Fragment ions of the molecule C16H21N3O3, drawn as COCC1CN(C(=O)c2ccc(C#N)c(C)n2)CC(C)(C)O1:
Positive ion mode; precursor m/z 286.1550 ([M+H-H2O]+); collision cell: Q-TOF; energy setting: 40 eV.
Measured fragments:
[71.0490:8] = C4H7O+
[90.0333:6] = C6H4N+
[117.0450:100] = C7H5N2+
[145.0404:2] = C8H5N2O+
